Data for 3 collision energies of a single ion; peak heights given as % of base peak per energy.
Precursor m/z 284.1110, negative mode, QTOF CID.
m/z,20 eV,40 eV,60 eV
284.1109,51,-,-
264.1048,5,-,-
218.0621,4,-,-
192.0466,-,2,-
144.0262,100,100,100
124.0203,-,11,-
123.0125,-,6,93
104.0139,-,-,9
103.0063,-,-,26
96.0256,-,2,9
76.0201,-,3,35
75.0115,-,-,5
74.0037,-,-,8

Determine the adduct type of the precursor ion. [M-H]-
Neutral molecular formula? C14H17F2NO3
Compound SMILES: CCOC1CC(CC(=O)Nc2c(O)cc(F)cc2F)C1
